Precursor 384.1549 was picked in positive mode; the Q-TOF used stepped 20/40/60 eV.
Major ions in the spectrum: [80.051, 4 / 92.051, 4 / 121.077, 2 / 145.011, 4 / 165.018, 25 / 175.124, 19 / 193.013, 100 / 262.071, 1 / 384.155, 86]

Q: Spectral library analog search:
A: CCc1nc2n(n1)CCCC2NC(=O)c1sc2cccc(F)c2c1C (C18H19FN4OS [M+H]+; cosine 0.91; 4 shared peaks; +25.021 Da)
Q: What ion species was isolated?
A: [M+H]+
Q: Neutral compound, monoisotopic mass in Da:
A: 383.1468
Q: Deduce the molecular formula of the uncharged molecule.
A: C21H22FN3OS
Q: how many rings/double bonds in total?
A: 12
Q: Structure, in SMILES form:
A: Cc1c(C(=O)NC2CCN(Cc3ccncc3)CC2)sc2cccc(F)c12
